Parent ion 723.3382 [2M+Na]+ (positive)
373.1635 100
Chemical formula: C20H22N4O2
Which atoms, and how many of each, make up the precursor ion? C40H44N8NaO4+
Instrument: Bruker timsTOF Pro 2
Energy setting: 20 eV
CCS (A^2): 254.8
